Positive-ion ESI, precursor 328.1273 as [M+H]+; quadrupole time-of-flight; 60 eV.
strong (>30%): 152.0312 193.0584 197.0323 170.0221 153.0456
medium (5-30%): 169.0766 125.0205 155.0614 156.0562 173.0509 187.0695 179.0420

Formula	C15H16F3N3O2
Smiles	CC(O)C(=O)N1CCN(c2ccc(C(F)(F)F)c(C#N)c2)CC1
Name	5-[4-(2-hydroxypropanoyl)piperazin-1-yl]-2-(trifluoromethyl)benzonitrile
